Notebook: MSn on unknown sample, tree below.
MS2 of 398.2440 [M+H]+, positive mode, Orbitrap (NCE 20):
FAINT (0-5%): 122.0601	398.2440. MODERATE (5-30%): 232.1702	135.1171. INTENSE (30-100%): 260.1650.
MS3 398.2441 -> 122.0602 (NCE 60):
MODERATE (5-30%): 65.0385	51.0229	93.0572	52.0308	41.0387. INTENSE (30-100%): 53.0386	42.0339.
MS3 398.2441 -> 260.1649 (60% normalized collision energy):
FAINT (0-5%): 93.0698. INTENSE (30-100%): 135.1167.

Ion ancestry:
C23H32N3O3+ -(C16H24N2O2)-> C7H8NO+
C23H32N3O3+ -(C7H10N2O)-> C16H22NO2+
Q: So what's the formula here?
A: C23H31N3O3
Q: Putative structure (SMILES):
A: COc1ccc(CNC(=O)C2CCCN2C(=O)C23CC4CC(CC(C4)C2)C3)cn1
